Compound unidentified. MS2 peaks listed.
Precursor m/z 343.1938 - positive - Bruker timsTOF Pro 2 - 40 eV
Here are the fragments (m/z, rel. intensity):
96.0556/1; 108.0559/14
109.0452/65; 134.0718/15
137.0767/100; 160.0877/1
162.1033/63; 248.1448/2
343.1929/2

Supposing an [M+H]+ ion, M works out to 343.1938 - 1.0073 = 342.1865 Da.
Elemental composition C19H23FN4O (+2.7 ppm, RDBE 10), picked from 41 formulas within 10 ppm.
Taking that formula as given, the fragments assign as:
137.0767 C9H10F+, loss of C10H14N4O
134.0718 C7H8N3+, loss of C12H16FNO
109.0452 C7H6F+, loss of C12H18N4O; fluorobenzyl
108.0559 C5H6N3+, loss of C14H18FNO
The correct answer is 2-(2-fluorophenyl)-2-methyl-N-[1-(pyrimidin-2-yl)piperidin-3-yl]propanamide, C19H23FN4O, SMILES CC(C)(C(=O)NC1CCCN(c2ncccn2)C1)c1ccccc1F.
